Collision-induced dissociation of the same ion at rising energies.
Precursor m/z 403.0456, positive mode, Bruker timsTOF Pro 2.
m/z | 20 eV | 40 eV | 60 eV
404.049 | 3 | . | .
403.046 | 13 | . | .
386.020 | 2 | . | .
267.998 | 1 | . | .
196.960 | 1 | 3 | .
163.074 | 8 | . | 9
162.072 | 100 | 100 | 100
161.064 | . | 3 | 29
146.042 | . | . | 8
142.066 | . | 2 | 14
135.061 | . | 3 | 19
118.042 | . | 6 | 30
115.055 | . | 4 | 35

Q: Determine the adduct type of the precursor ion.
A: [M+H]+
Q: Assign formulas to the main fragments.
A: 162.072 C10H9FN+, 161.064 C10H8FN+, 142.066 C10H8N+, 118.042 C8H6O+, 115.055 C9H7+
Q: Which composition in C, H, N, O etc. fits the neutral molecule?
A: C19H16BrFN2O2
Q: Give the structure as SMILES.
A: O=C(NCCc1c[nH]c2ccc(F)cc12)C1COc2ccc(Br)cc21
